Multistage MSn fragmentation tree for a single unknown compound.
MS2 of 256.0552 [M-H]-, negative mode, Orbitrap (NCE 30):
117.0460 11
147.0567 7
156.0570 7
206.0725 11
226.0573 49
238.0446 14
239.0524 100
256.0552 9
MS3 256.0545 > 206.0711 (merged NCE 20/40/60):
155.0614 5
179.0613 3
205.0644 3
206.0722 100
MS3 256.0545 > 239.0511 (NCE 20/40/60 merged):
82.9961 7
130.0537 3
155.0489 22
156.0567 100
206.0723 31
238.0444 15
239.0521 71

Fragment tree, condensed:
C13H10N3OS- -(H2OS)-> C13H8N3-
C13H10N3OS- -(HO)-> C13H9N3S-
Formula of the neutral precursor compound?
C13H11N3OS
Identify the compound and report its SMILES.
ON=C(Cc1nc2ccccc2[nH]1)c1cccs1
